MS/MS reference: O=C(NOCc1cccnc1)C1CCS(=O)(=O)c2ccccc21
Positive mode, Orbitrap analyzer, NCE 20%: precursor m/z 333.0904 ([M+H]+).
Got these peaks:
mz_array = np.array([92.0495,93.0573,107.0604,110.0601,125.0710,181.0320,209.0270,333.0906])
intensity_array = np.array([0.30,1.00,0.04,0.39,0.12,0.41,0.07,0.81])
ion = ["C6H6N+","C6H7N+","C6H7N2+","C6H8NO+","C6H9N2O+","C9H9O2S+","C10H9O3S+","C16H17N2O4S+"]
